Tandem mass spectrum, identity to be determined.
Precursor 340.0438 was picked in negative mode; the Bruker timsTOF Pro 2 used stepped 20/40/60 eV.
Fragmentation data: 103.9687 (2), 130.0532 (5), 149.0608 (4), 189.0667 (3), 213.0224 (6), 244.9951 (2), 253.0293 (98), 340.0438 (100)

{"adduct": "[M-H]-", "formula": "C13H15N3O4S2", "smiles": "CCc1nnc(NS(=O)(=O)c2ccc(C)c(C(=O)OC)c2)s1"}
